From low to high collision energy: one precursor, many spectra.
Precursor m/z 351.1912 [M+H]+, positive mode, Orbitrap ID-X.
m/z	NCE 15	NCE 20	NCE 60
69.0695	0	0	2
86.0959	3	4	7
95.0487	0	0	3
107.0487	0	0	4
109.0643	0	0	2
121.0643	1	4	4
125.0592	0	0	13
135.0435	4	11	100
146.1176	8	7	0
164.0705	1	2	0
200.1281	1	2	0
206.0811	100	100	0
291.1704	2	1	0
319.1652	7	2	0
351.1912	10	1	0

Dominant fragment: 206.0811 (C11H12NO3+) at low energy, 135.0435 (C8H7O2+) at high energy.
1. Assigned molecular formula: C18H26N2O5
2. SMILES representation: C(C(C)C)C(NC(=O)CCNC(=O)c1cccc(OC)c1)C(=O)OC
